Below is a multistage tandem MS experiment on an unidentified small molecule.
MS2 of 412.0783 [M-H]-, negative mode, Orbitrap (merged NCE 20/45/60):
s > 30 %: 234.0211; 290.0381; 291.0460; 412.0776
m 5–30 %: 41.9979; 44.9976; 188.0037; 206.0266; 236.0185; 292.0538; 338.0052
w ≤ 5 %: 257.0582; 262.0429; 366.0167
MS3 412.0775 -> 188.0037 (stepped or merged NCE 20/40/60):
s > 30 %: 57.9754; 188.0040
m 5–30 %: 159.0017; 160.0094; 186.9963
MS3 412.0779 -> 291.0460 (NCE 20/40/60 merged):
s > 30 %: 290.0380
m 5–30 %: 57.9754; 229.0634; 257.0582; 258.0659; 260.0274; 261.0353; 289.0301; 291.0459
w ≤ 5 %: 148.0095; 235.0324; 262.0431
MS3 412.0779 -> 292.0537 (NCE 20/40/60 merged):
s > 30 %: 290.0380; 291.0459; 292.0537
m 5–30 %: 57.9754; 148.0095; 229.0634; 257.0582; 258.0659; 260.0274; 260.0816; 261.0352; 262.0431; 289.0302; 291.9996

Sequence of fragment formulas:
C20H18N3O3S2- -(C11H14NO2S)-> C9H4N2OS-
C20H18N3O3S2- -(C4H9O2S)-> C16H9N3OS-
C20H18N3O3S2- -(C4H8O2S)-> C16H10N3OS-
formula	C20H19N3O3S2
smiles	CC(C)(C)S(=O)(=O)c1cc2c(Nc3ccc4scnc4c3)ccnc2cc1O
name	4-(benzo[d]thiazol-5-ylamino)-6-(tert-butylsulfonyl)quinolin-7-ol
